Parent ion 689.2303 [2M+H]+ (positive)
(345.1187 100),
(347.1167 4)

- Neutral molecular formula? C17H17FN4OS
- Precursor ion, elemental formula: C34H35F2N8O2S2+
- Instrument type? Bruker timsTOF Pro 2
- Energy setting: 40 eV
- Collision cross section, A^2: 253.3
